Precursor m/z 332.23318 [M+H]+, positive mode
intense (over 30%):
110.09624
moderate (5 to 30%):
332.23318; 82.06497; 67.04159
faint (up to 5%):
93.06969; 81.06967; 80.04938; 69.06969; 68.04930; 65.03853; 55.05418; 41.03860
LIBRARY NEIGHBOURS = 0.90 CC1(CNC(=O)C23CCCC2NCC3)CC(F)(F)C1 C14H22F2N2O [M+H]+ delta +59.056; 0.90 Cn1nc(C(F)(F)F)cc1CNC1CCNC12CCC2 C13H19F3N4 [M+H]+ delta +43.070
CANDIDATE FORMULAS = C19H29N3O2 (-0.2 ppm), C9H27F2N9O2 (+1.0 ppm), C14H29F4N3O (+3.7 ppm), C12H26FN9O (+4.4 ppm); 7 CHNOPSFCl formulas within 5 ppm
FORMULA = C19H29N3O2
SMILES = CCOCc1ccc(CNC(=O)CNC2CCNC23CCC3)cc1
INSTRUMENT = Orbitrap ID-X, MSn scans merged into one pseudo-MS2
COLLISION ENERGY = NCE 15/20/30/40/60 merged
